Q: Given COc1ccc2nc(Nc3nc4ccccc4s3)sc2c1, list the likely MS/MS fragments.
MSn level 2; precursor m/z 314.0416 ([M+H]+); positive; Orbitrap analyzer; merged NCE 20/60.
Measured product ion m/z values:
strong (>30%): 314.041 [C15H12N3OS2+]
medium (5-30%): 111.014 124.021 [C6H6NS+] 154.032 254.051 271.023 299.018 [C14H9N3OS2+]
weak (<5%): 80.049 93.057 110.060 135.014 [C7H5NS+] 239.027
